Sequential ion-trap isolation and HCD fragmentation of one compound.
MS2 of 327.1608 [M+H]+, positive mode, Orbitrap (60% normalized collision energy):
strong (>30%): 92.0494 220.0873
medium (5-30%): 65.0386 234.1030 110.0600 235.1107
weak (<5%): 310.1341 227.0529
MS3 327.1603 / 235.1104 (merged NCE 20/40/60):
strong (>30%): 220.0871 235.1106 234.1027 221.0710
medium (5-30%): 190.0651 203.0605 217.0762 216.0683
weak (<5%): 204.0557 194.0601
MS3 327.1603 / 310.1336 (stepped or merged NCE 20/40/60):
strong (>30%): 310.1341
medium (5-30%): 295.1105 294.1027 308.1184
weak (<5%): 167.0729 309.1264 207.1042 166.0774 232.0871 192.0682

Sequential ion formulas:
C21H19N4+, minus C6H6N gives C15H13N3+
C21H19N4+, minus H3N gives C21H16N3+
Formula	C21H18N4
Smiles	Cc1ccc2nc(NCc3cccnc3)nc(-c3ccccc3)c2c1
